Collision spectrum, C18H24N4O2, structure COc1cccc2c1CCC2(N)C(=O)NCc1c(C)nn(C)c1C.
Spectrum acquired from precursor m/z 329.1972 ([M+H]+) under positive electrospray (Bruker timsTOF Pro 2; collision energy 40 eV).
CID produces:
mass	intensity %	Ion
111.0924	11	C6H11N2+
123.0924	100	C7H11N2+
138.1036	13	C7H12N3+
145.0656	5	C10H9O+
147.0815	9	C10H11O+
162.0922	3	C10H12NO+
173.0608	3	C11H9O2+
255.1498	3
Ion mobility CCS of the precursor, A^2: 180.1
